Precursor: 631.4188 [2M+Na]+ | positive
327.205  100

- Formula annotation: C18H28N2O2
- Main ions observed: 327.205 C18H28N2NaO2+
- What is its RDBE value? 6
- MS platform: Bruker timsTOF Pro 2
- Collision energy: 20/40/60 eV combined
- CCS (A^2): 254.0
